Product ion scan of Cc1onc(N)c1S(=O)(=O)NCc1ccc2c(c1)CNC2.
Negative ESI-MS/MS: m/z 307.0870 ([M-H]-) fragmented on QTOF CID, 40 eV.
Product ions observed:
Ion m/z | norm. int. | ion
:--- | :--- | :---
63.962 | 8 | O2S-
64.970 | 15 | HO2S-
97.041 | 100 | C4H5N2O-
111.019 | 22 | 
116.048 | 11 | 
116.051 | 13 | C8H6N-
161.000 | 18 | 
161.004 | 9 | C4H5N2O3S-
162.006 | 13 | 
172.088 | 24 | 
CCS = 171.0
